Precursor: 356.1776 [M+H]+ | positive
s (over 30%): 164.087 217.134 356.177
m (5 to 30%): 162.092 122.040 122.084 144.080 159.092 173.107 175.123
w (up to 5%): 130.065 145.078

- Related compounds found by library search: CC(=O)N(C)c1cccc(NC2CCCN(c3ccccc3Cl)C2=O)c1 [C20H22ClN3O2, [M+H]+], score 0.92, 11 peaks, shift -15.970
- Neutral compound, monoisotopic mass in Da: 355.1696
- Neutral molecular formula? C20H22FN3O2
- Which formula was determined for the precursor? C20H23FN3O2+
- MS2 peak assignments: 217.134 C13H17N2O+, 164.087 C10H11FN+, 162.092 C10H12NO+, 122.084 C7H10N2+, 122.040 C7H5FN+
- Compound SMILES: C1CCC(Nc2cccc(N(C)C(C)=O)c2)C(=O)N1c1ccccc1F
- Instrument: Bruker timsTOF Pro 2
- CE: 20/40/60 eV combined
- CCS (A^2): 180.8
